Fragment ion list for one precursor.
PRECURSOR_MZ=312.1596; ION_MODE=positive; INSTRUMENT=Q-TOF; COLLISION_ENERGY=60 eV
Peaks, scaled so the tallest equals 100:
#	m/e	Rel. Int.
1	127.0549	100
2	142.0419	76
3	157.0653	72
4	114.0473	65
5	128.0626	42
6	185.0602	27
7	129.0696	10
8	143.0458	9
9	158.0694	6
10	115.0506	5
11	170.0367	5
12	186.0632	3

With [M+H]+ as the ion type, we get M = 312.1596 - 1.0073 = 311.1523.
30 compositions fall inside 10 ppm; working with C19H21NO3 (+0.6 ppm; RDBE 10).
Peak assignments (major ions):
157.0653 C11H9O+, loss of C8H13NO2
142.0419 C10H6O+, loss of C9H16NO2
128.0626 C10H8+, loss of C9H14NO3
127.0549 C10H7+, loss of C9H15NO3
114.0473 C9H6+, loss of C10H16NO3
Pieces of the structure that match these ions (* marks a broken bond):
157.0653 *c1ccc(OC)c2ccccc12
142.0419 *Oc1ccc(*)c2ccccc12
128.0626 *c1ccc(*)c2ccccc12
127.0549 *c1ccc(*)c2ccccc12
The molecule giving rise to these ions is COc1ccc(C(=O)N2CCC(O)(C3CC3)C2)c2ccccc12 (C19H21NO3).
